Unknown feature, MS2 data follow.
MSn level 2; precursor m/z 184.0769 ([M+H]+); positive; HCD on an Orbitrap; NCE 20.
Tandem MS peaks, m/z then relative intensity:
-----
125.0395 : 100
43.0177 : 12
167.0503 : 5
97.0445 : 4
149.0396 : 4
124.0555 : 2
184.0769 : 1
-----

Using [M+H]+, the arithmetic 184.0769 - 1.0073 gives 183.0696 Da for M.
Only C9H10FNO2 fits within 5 ppm (+0.4 ppm, RDBE 5).
Explained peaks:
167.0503 C9H8FO2+, loss of ammonia (H3N)
149.0396 C9H6FO+, loss of H5NO
97.0445 C6H6F+, loss of C3H5NO2
43.0177 C2H3O+, loss of C7H8FNO
Name: 3-amino-3-(3-fluorophenyl)propanoic acid; Formula: C9H10FNO2; SMILES: NC(CC(=O)O)c1cccc(F)c1
The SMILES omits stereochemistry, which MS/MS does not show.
